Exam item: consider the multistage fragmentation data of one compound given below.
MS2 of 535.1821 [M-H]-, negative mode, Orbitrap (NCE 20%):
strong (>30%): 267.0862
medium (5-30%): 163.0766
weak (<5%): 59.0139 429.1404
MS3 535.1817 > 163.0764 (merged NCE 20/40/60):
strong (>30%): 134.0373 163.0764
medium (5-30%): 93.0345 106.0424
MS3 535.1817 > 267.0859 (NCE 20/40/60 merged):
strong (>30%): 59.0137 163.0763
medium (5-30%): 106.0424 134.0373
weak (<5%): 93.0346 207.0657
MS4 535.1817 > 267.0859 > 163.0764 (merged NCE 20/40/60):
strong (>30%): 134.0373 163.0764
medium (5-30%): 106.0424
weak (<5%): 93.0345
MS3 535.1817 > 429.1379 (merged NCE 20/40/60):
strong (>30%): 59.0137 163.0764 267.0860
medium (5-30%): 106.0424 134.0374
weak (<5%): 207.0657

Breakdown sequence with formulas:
C26H31O12- -(C16H20O10)-> C10H11O2-
C26H31O12- -(C13H16O6)-> C13H15O6- -(C3H4O4)-> C10H11O2-
C26H31O12- -(C7H6O)-> C19H25O11-
1. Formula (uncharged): C26H32O12
2. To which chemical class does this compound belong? Carbohydrates and carbohydrate conjugates
3. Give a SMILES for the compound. CC(=O)OC(C)C(O)(Cc1ccc(O)cc1)C(=O)OCc1ccc(OC2OC(CO)C(O)C(O)C2O)cc1
